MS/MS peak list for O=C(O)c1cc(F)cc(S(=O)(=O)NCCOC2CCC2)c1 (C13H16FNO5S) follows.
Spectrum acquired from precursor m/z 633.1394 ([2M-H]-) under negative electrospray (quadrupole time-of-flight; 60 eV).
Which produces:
tall: 178.055 [C6H12NO3S-],218.030 [C8H9FNO3S-] | medium: 174.003 [C6H5FNO2S-],272.076 [C12H15FNO3S-] | short: 111.024
